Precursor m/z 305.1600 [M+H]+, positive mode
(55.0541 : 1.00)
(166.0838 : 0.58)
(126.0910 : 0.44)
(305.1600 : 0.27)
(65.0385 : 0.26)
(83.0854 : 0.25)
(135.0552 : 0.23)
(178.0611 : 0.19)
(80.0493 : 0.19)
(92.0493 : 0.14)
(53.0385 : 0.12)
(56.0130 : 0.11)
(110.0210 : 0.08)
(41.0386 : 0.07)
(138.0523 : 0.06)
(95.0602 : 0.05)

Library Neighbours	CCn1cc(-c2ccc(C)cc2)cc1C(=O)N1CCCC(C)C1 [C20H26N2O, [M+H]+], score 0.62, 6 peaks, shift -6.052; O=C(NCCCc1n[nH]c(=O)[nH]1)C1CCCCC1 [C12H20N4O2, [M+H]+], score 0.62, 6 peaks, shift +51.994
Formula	C15H20N4O3
Fragments	178.0611 C8H8N3O2+; 135.0552 C7H7N2O+; 126.0910 C7H12NO+; 92.0493 C6H6N+; 83.0854 C6H11+; 80.0493 C5H6N+; 65.0385 C5H5+; 55.0541 C4H7+
Smiles	CC1CCN(C(=O)C(=O)N2CCc3c(nc[nH]c3=O)C2)CC1
Instrument	Orbitrap ID-X, MSn scans merged into one pseudo-MS2
Collision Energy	merged NCE 20/30/40/60
